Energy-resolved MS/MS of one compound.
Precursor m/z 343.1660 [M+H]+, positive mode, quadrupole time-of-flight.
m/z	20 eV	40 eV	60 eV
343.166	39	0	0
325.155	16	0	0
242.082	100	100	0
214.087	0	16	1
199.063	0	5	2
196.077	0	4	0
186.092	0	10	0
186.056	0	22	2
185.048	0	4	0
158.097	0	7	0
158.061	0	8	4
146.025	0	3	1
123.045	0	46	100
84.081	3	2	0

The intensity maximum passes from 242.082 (C14H12NO3+) at low energy to 123.045 (C7H7O2+) at high energy.
{"fragments": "325.155 C19H21N2O3+; 242.082 C14H12NO3+; 214.087 C13H12NO2+; 186.056 C11H8NO2+; 123.045 C7H7O2+", "formula": "C19H22N2O4", "smiles": "CCc1ccc(C(=O)Nc2cccc(C(=O)N3CCCC(O)C3)c2)o1", "name": "5-ethyl-N-[3-(3-hydroxypiperidine-1-carbonyl)phenyl]furan-2-carboxamide"}
